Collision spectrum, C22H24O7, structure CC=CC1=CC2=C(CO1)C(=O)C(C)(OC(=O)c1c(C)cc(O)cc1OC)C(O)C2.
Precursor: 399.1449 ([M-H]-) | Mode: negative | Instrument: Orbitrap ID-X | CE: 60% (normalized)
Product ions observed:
- INTENSE: 107.0500 135.0450
- MODERATE: 67.0186 106.0422 121.0657 122.0372 133.0658 137.0607 147.0815 149.0607 161.0607 174.0684 175.0763
- FAINT: 109.0294 157.0657 160.0529
